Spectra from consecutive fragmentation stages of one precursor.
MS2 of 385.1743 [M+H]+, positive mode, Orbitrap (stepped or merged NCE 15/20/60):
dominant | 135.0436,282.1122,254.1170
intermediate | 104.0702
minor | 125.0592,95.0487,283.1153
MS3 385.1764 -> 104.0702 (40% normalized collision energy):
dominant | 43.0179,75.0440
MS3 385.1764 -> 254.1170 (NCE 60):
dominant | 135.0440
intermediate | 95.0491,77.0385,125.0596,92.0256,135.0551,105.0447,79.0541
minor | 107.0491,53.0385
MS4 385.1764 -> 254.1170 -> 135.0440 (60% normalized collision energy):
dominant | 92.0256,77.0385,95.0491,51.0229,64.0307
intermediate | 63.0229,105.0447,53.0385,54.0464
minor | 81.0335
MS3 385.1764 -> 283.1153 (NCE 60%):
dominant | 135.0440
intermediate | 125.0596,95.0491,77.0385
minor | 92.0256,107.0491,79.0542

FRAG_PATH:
C21H25N2O5+ -(C17H15NO3)-> C4H10NO2+
C21H25N2O5+ -(C5H9NO3)-> C16H16NO2+ -(C8H9N)-> C8H7O2+
What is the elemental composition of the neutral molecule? C21H24N2O5
Structure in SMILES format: COC(=O)CCNC(=O)C(Cc1ccccc1)NC(=O)c1ccc(OC)cc1
